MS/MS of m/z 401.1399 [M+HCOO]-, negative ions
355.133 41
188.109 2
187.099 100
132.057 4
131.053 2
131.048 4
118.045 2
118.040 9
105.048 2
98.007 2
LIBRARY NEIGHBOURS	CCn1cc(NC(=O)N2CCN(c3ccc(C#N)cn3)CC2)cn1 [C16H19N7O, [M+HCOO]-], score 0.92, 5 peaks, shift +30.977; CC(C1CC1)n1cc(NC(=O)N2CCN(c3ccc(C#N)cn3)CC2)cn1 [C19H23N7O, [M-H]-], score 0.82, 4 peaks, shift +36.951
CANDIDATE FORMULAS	C16H22ClFN4O2 (+0.5 ppm), C17H20N6OS (-0.7 ppm), C16H25ClN4OS (-5.8 ppm), C9H18F6N6O2 (+6.0 ppm), C16H31Cl2O2P (-6.1 ppm); 77 CHNOPSFCl formulas within 10 ppm
FORMULA	C17H20N6OS
SMILES	Cc1csc(C(C)NC(=O)N2CCN(c3ccc(C#N)cn3)CC2)n1
NAME	4-(5-cyanopyridin-2-yl)-N-[1-(4-methyl-1,3-thiazol-2-yl)ethyl]piperazine-1-carboxamide
INSTRUMENT	Bruker timsTOF Pro 2
COLLISION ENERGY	20/40/60 eV combined
CCS	202.3
